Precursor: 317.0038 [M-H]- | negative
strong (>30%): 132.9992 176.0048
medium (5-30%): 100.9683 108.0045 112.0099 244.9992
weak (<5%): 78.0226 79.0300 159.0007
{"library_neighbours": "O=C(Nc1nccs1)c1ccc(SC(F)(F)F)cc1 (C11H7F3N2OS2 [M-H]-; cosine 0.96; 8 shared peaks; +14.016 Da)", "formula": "C12H9F3N2OS2", "fragments": "132.9992 C7H3NS-; 112.0099 C4H4N2S-; 100.9683 CF3S-", "name": "N-(5-methyl-1,3-thiazol-2-yl)-4-[(trifluoromethyl)sulfanyl]benzamide", "smiles": "Cc1cnc(NC(=O)c2ccc(SC(F)(F)F)cc2)s1", "instrument": "Bruker timsTOF Pro 2", "collision_energy": "60 eV", "ccs": "166.7"}
